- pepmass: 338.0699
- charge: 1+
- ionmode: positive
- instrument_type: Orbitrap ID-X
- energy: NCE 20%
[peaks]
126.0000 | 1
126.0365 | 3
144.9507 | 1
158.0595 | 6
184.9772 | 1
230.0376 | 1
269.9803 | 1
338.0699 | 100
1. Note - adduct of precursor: [M+H]+
2. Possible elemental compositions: C10H14Cl2FN7O (+1.6 ppm), C16H11N5O2S (-2.1 ppm), C10H10F3N5O5 (-2.3 ppm), C10H16ClF4N3OS (-3.7 ppm), C16H8FN5O3 (+4.5 ppm); 45 CHNOPSFCl formulas within 5 ppm
3. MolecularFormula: C16H11N5O2S
4. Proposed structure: Cc1cc(-c2nn3c(-c4oc5ccccc5c4C)nnc3s2)no1
